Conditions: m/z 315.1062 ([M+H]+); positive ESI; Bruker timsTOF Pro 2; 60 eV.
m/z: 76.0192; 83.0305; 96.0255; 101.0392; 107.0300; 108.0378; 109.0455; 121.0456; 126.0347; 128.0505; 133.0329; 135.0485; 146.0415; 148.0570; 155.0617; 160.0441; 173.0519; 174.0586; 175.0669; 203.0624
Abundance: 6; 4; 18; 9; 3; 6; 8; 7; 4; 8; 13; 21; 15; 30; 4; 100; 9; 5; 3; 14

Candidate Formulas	C8H19FN6O2S2 (-1.8 ppm), C16H12F2N4O (+3.2 ppm), C10H23ClN4OS2 (-4.0 ppm), C17H21Cl2F (-4.8 ppm), C19H11FN4 (+6.8 ppm); 54 CHNOPSFCl formulas within 10 ppm
Formula	C16H12F2N4O
Fragments	203.0624 C11H8FN2O+, 175.0669 C10H8FN2+, 174.0586 C10H7FN2+
Rdbe	12
Smiles	Cc1cc(F)ccc1-n1ccc(C(=O)Nc2cccc(F)n2)n1
